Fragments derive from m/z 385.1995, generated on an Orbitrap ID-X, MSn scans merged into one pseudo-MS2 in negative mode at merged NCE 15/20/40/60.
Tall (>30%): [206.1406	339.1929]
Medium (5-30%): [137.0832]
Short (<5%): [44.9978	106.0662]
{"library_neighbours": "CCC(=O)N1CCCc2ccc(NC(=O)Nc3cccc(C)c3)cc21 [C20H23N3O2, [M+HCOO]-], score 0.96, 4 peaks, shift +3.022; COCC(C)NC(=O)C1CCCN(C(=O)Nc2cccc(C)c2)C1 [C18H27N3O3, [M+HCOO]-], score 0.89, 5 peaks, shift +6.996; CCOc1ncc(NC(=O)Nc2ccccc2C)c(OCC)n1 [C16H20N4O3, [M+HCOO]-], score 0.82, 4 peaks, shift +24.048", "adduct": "[M+HCOO]-", "formula": "C18H24N6O", "fragments": "339.1929 C18H23N6O-, 206.1406 C10H16N5-, 137.0832 C6H9N4-", "smiles": "Cc1cccc(NC(=O)N2CCN(c3cnnc(N(C)C)c3)CC2)c1"}
